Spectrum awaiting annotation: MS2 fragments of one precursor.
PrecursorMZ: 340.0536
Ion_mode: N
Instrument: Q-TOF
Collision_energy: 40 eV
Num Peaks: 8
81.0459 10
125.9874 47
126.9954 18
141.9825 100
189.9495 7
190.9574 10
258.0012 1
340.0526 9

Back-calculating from [M-H]-, 340.0536 + 1.0073 yields a neutral mass of 341.0609 Da.
formula_candidates=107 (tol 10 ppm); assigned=C14H16ClN3O3S; error=+2.3 ppm; rdbe=8
Fragment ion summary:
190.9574 C6H4ClO3S-, loss of C8H11N3
126.9954 C6H4ClO-, loss of C8H11N3O2S
81.0459 C4H5N2-, loss of C10H10ClNO3S
Fragment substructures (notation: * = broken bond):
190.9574 *S(=O)(=O)c1cccc(Cl)c1O
126.9954 *c1cccc(Cl)c1O
81.0459 *n1cc(C)cn1
This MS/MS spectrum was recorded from Cc1cnn(C2CCN(S(=O)(=O)c3cccc(Cl)c3O)C2)c1, which has the formula C14H16ClN3O3S.
